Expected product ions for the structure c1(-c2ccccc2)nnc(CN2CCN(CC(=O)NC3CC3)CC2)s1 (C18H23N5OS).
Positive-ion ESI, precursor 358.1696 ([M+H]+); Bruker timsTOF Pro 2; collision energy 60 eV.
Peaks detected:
70.0664 (3, C4H8N+), 82.0660 (10, C5H8N+), 83.0622 (21, C4H7N2+), 84.0818 (3, C5H10N+), 96.0687 (3, C5H8N2+), 97.0770 (26, C5H9N2+), 98.0849 (100, C5H10N2+), 111.0925 (52, C6H11N2+)
